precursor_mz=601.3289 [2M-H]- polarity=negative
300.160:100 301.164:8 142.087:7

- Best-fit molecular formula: C18H23NO3
- Parent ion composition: C36H45N2O6-
- Fragment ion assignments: 300.160 C18H22NO3-, 142.087 C7H12NO2-
- Rings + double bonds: 8
- SMILES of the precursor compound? O=C(O)CC1CCCCN1C(=O)Cc1ccc2c(c1)CCC2
- Instrument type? Bruker timsTOF Pro 2
- CE: 20 eV
- CCS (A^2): 246.3
